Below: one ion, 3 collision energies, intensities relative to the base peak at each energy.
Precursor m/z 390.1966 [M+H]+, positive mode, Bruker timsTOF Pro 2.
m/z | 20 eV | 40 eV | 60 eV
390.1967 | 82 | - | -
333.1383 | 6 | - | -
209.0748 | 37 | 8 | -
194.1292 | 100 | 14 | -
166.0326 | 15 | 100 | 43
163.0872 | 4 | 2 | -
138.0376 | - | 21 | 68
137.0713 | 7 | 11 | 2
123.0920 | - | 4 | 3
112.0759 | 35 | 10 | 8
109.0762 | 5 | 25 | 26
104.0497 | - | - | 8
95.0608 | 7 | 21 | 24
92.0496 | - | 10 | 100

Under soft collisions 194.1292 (C10H16N3O+) leads; under hard collisions 92.0496 (C6H6N+) leads.
FORMULA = C19H27N5O2S
SMILES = CSCc1cccnc1C(=O)N(C)CC1OCCN(C)C1c1cnn(C)c1
